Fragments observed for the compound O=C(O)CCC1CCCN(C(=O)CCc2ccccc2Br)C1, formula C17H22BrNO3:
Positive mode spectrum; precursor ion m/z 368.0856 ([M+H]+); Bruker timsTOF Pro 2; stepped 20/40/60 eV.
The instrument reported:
tall (30-100%): m/z 140.1077, 368.0863, 96.0814, 182.9810
medium (5-30%): m/z 104.0627, 158.1182, 168.9653
short (0-5%): m/z 103.0549
